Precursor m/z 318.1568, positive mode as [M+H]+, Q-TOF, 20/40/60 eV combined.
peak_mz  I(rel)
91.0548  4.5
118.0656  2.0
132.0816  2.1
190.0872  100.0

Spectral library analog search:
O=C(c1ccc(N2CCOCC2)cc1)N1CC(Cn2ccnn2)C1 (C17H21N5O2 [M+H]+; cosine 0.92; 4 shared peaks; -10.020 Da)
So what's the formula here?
C15H19N5O3
Assign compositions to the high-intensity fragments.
190.0872 C11H12NO2+
Structure, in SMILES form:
CN(Cc1n[nH]c(=O)[nH]1)C(=O)c1ccc(N2CCOCC2)cc1
